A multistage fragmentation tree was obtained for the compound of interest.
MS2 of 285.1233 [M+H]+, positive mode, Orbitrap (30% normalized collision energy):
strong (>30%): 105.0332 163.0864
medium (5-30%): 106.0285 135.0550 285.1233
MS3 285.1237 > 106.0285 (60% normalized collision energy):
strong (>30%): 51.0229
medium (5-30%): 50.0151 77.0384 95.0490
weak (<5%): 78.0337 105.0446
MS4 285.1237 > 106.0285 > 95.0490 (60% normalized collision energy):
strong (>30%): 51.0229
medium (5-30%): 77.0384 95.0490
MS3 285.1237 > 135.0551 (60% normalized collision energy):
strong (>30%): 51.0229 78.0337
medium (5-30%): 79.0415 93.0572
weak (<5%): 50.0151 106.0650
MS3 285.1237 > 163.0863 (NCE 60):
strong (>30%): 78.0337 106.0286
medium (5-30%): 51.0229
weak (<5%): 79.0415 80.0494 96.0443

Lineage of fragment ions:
C16H17N2O3+ -(C10H13NO2)-> C6H4NO+
C16H17N2O3+ -(C9H10O2)-> C7H7N2O+
C16H17N2O3+ -(C7H6O2)-> C9H11N2O+
{"formula": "C16H16N2O3", "smiles": "O=C(NCCCOC(=O)c1ccccc1)c1ccncc1"}
